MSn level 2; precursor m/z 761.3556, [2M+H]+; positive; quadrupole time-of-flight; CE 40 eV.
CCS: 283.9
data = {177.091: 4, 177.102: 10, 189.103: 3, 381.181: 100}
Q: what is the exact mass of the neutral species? 380.1736. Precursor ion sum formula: C44H49N4O8+. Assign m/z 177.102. C10H13N2O+. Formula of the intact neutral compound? C22H24N2O4. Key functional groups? amide; lactam; benzene ring. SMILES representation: CC1(C)Cc2cccc(OCC(=O)Nc3ccc4c(c3)CCCC(=O)N4)c2O1.
